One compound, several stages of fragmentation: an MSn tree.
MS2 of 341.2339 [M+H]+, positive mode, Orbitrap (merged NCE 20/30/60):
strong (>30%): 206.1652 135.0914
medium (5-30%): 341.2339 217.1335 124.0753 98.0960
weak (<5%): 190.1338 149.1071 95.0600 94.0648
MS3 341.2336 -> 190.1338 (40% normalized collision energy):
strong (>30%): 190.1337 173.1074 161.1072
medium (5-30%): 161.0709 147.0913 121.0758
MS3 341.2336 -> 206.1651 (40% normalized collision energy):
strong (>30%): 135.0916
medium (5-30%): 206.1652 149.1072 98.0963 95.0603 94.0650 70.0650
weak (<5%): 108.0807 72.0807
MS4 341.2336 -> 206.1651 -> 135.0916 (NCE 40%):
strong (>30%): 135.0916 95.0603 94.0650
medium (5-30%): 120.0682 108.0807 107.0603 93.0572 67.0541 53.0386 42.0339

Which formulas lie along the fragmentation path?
C20H29N4O+ -(C9H13NO)-> C11H16N3+
C20H29N4O+ -(C8H9NO)-> C12H20N3+ -(C4H9N)-> C8H11N2+
Neutral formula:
C20H28N4O
Predicted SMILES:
n1(C)ccc(C2CCN(C(CC)C(=O)Nc3ccc(C)cc3)CC2)n1
